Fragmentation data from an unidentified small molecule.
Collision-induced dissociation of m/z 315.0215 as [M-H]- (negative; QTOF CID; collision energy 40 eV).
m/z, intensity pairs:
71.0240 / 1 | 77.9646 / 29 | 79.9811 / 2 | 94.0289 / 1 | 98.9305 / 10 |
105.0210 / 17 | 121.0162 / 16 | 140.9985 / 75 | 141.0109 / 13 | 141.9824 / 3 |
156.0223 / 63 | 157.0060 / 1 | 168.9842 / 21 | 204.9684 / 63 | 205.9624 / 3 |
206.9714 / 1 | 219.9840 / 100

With [M-H]- as the ion type, we get M = 315.0215 + 1.0073 = 316.0288.
formula_candidates=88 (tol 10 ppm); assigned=C12H13ClN2O4S; error=+1.0 ppm; rdbe=7
MS2 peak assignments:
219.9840 C7H7ClNO3S-, loss of C5H5NO
141.0109 C7H6ClO-, loss of C5H6N2O3S
77.9646 NO2S-, loss of C12H12ClNO2
Substructure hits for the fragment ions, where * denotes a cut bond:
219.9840 *NS(=O)(=O)c1cc(OC)ccc1Cl
141.0109 *c1cc(OC)ccc1Cl
77.9646 *NS(*)(=O)=O
Best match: 2-(2-chloro-5-methoxybenzenesulfonamido)pent-4-ynamide (C12H13ClN2O4S), SMILES C#CCC(NS(=O)(=O)c1cc(OC)ccc1Cl)C(N)=O
